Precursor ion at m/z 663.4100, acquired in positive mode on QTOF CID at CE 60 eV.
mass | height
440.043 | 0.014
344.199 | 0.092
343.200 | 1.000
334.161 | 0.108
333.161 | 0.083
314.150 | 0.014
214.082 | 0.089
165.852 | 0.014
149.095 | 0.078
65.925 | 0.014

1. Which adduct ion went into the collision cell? [2M+Na]+
2. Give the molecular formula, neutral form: C18H28N2O3
3. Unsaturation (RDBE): 6
4. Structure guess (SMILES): COCC(Cc1ccccc1)NC(=O)N1CCOC(C(C)C)C1
5. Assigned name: N-(1-methoxy-3-phenylpropan-2-yl)-2-(propan-2-yl)morpholine-4-carboxamide
